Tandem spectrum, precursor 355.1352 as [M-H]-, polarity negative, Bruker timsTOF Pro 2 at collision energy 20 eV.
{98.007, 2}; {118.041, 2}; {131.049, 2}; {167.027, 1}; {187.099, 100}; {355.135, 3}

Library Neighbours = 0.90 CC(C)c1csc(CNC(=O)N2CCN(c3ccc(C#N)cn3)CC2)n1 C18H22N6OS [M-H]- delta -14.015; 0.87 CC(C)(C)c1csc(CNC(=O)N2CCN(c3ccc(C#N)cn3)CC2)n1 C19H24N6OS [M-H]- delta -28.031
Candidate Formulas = C17H20N6OS (+1.5 ppm), C13H28N2O5S2 (-4.2 ppm), C12H20F4N6S (+5.2 ppm), C9H18F6N6O2 (+8.2 ppm); 77 CHNOPSFCl formulas within 10 ppm
Formula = C17H20N6OS
Fragments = 187.099 C10H11N4-
Smiles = Cc1csc(C(C)NC(=O)N2CCN(c3ccc(C#N)cn3)CC2)n1
Name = 4-(5-cyanopyridin-2-yl)-N-[1-(4-methyl-1,3-thiazol-2-yl)ethyl]piperazine-1-carboxamide
